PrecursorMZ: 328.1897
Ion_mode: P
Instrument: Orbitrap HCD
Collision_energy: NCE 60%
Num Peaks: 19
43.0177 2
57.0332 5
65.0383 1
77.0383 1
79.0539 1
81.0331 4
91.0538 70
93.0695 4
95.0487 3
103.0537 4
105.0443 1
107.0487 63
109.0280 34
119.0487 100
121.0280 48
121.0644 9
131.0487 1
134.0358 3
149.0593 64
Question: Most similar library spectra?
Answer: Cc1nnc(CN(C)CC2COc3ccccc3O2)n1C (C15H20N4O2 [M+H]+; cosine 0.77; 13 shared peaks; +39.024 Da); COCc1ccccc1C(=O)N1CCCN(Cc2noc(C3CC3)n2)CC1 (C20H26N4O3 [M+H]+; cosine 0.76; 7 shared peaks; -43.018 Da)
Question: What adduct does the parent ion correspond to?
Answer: [M+H]+
Question: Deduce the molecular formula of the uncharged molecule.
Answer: C20H25NO3
Question: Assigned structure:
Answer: CC(C)(C)NCc1ccc(OCC2COc3ccccc3O2)cc1
